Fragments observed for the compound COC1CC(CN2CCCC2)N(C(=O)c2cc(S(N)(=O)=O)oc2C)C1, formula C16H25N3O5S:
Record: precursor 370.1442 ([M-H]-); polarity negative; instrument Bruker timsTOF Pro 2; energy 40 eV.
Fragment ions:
  (291.1714 1000) <C16H23N2O3->
  (77.9654 886) <NO2S->
  (143.9763 711) <C4H2NO3S->
  (370.1440 703) <C16H24N3O5S->
  (259.1447 678) <C15H19N2O2->
  (292.1688 253)
  (189.0808 158) <C11H11NO2->
  (185.9866 148) <C6H4NO4S->
  (94.0301 104) <C5H4NO->
  (274.1583 70)
  (81.0334 68) <C5H5O->
  (110.0258 59)
  (204.0921 57) <C11H12N2O2->
  (122.0251 51) <C6H4NO2->
  (80.0514 47) <C5H6N->
  (107.0139 33) <C6H3O2->
  (108.0461 30) <C6H6NO->
  (121.0403 29)
  (96.0453 28) <C5H6NO->
  (149.0356 28)
